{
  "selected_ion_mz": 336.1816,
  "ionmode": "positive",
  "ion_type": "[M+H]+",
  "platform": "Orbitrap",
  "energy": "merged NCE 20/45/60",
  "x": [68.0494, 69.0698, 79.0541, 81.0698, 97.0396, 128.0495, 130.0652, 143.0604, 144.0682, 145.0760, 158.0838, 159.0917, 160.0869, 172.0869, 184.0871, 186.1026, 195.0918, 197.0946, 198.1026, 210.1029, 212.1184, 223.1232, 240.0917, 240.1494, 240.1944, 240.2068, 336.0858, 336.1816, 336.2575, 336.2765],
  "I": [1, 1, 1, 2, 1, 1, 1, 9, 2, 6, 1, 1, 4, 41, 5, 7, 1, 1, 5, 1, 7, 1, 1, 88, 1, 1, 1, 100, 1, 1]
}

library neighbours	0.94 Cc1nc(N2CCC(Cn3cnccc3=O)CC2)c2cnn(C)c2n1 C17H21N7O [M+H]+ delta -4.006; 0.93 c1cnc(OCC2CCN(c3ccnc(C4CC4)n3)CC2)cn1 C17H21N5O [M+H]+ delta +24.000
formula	C19H21N5O
smiles	Cc1nnc(N2CCC(COc3cnccn3)CC2)c2ccccc12
